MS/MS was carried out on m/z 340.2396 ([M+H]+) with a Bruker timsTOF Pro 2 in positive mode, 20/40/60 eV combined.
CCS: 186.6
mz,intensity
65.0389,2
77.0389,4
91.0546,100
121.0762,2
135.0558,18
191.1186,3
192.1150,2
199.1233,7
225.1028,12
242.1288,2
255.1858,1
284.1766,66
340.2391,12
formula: C21H29N3O
smiles: CC(C)N(Cc1ccccc1)C(=O)c1cc(C2CC2)n(C(C)(C)C)n1
name: N-benzyl-1-tert-butyl-5-cyclopropyl-N-(propan-2-yl)-1H-pyrazole-3-carboxamide
